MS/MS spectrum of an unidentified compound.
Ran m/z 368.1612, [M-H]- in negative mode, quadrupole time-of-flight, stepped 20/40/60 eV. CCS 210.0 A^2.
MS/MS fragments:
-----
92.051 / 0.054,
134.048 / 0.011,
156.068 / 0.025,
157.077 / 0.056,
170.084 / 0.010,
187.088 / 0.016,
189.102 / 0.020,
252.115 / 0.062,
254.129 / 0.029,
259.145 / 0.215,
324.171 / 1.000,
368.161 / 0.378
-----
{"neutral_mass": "369.1689", "fragments": "324.171 C19H22N3O2-; 252.115 C15H14N3O-; 157.077 C10H9N2-; 92.051 C6H6N-", "neutral_losses": "CO2 (carbon dioxide) to 324.171", "formula": "C20H23N3O4", "groups": "carboxylic acid, amide, benzene ring, pyrazole", "smiles": "Cc1c(C(=O)O)cnn1-c1ccc(C(=O)NC2C3CCOC3C2(C)C)cc1"}
